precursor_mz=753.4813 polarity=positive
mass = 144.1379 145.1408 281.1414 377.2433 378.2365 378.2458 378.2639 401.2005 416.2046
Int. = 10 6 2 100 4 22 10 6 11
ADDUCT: [2M+H]+
NEUTRAL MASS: 376.2362
FORMULA: C21H32N2O4
FRAGMENTS: 377.2433 C21H33N2O4+; 144.1379 C8H18NO+
SMILES: CC(C)COC1CCN(C(=O)NCC(C)(C)c2ccc3c(c2)OCCO3)C1
INSTRUMENT: Bruker timsTOF Pro 2
COLLISION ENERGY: 40 eV
CCS: 272.8
